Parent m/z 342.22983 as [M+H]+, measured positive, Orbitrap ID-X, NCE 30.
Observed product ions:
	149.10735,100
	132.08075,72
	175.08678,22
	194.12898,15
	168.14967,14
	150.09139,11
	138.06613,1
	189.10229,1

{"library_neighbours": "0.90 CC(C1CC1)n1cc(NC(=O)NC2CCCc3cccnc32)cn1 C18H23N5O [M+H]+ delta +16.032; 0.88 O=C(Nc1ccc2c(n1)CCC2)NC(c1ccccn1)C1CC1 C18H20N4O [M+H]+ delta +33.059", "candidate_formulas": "C11H29ClFN9 (+2.1 ppm), C19H27N5O (+2.9 ppm), C15H32FNO6 (+3.5 ppm), C19H35NS2 (+4.3 ppm); 9 CHNOPSFCl formulas within 5 ppm", "formula": "C19H27N5O", "fragments": "194.12898 C10H16N3O+; 175.08678 C10H11N2O+; 168.14967 C9H18N3+; 149.10735 C9H13N2+; 132.08075 C9H10N+", "smiles": "CCc1c(NC(=O)NC2CCCc3cccnc32)cnn1CC(C)C"}
